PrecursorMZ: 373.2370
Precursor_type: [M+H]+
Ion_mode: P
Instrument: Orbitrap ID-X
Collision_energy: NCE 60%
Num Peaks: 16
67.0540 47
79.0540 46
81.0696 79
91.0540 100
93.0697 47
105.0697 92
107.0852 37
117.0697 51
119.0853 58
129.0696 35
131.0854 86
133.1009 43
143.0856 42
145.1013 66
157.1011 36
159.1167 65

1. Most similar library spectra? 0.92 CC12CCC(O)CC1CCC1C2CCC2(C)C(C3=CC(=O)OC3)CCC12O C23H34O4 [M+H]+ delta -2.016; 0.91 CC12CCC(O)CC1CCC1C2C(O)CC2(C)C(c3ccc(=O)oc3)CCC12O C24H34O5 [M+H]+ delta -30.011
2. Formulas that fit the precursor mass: C23H32O4 (-0.9 ppm), C14H34FN4O4P (-1.2 ppm), C14H26F2N10 (-3.4 ppm), C20H33FO5 (-4.0 ppm); 19 CHNOPSFCl formulas within 5 ppm
3. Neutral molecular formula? C23H32O4
4. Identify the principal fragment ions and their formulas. 145.1013 C11H13+, 131.0854 C10H11+, 105.0697 C8H9+, 91.0540 C7H7+, 81.0696 C6H9+
5. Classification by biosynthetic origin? Terpenoids; Steroids
6. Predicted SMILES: CC12CCC(O)CC1=CCC1C2CCC2(C)C(C3=CC(=O)OC3)CCC12O
7. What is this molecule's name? Xysmalogenin
